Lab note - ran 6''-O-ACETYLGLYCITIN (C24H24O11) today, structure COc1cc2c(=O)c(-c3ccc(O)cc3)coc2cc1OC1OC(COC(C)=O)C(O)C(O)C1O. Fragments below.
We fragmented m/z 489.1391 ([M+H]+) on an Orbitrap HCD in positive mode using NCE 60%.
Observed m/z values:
145.028   3% | 167.034   3% | 169.065   4% | 197.060   5% | 225.055   10% | 229.086   11% | 242.057   6% | 257.081   2% | 270.052   39% | 285.076   100%
